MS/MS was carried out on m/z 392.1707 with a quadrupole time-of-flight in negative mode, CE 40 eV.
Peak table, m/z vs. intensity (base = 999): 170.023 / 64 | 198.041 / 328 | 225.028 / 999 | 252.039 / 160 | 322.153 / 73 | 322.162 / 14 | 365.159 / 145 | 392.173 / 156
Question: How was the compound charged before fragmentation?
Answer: [M-H]-
Question: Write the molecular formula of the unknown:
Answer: C19H22F3N5O
Question: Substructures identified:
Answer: secondary amine; urea; benzene ring; pyrrolidine; pyrazole; trifluoromethyl
Question: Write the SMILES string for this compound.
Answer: O=C(Nc1cnn(-c2ccc(C(F)(F)F)cc2)c1)N1CCC2CNCC2CC1
Question: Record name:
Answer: (3aR,8aS)-N-{1-[4-(trifluoromethyl)phenyl]-1H-pyrazol-4-yl}-decahydropyrrolo[3,4-d]azepine-6-carboxamide
